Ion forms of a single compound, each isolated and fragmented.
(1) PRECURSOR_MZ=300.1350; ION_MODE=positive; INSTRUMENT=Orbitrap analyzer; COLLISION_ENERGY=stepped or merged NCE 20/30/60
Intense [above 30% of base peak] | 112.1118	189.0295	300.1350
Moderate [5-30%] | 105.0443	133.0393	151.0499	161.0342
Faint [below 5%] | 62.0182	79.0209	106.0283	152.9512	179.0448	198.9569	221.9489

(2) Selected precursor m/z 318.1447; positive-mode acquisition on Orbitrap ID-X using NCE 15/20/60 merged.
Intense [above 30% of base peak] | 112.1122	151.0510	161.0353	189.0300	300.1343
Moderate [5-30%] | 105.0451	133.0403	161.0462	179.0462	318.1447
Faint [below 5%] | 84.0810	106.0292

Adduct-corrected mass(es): 317.1383 from 300.1350 as [M+H-H2O]+, 317.1374 from 318.1447 as [M+H]+.
{"formula": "C16H19N3O4", "fragments": "from the [M+H-H2O]+ precursor, 189.0295 C9H5N2O3+; 161.0342 C8H5N2O2+; 133.0393 C7H5N2O+; 112.1118 C7H14N+", "smiles": "CC(C)(O)C1CCCN1C(=O)c1ccc2[nH]c(=O)c(=O)[nH]c2c1"}
